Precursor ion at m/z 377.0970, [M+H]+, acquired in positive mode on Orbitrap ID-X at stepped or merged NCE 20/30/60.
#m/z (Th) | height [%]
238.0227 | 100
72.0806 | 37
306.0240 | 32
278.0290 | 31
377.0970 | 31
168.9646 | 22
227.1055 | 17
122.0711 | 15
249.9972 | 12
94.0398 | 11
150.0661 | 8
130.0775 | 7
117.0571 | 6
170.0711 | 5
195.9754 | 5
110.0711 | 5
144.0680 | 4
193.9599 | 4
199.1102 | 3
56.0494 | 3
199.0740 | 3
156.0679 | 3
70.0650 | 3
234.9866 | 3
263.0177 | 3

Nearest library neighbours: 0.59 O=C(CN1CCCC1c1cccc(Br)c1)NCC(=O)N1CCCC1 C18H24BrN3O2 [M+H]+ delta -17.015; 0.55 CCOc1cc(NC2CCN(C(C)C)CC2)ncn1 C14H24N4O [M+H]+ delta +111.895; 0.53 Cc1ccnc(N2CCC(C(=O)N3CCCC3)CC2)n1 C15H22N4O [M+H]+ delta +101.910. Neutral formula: C17H21BrN4O. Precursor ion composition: C17H22BrN4O+. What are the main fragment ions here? 306.0240 C13H13BrN3O+, 278.0290 C12H13BrN3+, 249.9972 C10H9BrN3+, 238.0227 C11H13BrN+, 227.1055 C13H13N3O+, 168.9646 C7H6Br+, 122.0711 C6H8N3+, 72.0806 C4H10N+. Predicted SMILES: CCn1cc(NC(=O)C(c2ccc(Br)cc2)N2CCCC2)cn1.
